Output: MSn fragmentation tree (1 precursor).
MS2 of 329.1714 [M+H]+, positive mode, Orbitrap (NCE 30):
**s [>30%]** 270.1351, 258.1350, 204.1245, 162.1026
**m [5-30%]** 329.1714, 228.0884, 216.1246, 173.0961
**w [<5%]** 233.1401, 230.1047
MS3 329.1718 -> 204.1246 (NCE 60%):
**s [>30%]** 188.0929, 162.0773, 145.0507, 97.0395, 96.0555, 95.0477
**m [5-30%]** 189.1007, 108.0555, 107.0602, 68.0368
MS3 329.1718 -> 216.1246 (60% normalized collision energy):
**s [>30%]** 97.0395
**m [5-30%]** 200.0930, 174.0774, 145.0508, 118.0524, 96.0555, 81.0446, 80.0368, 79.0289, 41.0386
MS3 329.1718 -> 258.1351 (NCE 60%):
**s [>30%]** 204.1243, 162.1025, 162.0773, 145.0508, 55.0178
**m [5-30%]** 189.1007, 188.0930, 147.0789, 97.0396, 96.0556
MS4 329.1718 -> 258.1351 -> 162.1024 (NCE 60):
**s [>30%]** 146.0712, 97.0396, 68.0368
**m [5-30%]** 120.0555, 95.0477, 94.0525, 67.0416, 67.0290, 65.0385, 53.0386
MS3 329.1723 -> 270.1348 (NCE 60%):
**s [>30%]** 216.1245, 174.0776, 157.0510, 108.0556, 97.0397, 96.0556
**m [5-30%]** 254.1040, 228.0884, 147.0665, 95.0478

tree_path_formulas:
C16H21N6O2+ -(C6H7NO2)-> C10H14N5+
C16H21N6O2+ -(C5H7NO2)-> C11H14N5+
C16H21N6O2+ -(C3H5NO)-> C13H16N5O+ -(C4H4N2O)-> C9H12N3+
C16H21N6O2+ -(C2H5NO)-> C14H16N5O+
FORMULA	C16H20N6O2
SMILES	CC(=O)N1CC(C(=O)Nc2cc(C(C)C)nn2-c2ncccn2)C1
NAME	1-acetyl-N-[3-(propan-2-yl)-1-(pyrimidin-2-yl)-1H-pyrazol-5-yl]azetidine-3-carboxamide
